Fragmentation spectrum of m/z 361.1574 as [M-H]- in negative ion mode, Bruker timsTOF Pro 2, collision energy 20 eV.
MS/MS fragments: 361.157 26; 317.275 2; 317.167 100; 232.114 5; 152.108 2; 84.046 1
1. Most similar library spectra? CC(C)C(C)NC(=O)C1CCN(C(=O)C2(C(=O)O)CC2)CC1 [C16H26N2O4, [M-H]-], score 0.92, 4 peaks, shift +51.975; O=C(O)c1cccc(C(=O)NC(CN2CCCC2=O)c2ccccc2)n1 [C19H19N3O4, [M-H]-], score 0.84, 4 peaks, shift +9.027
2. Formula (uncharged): C19H23FN2O4
3. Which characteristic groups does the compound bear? carboxylic acid, amide, benzene ring, piperidine, aryl fluoride
4. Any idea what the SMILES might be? Cc1ccc(CNC(=O)C2CCN(C(=O)C3(C(=O)O)CC3)CC2)cc1F
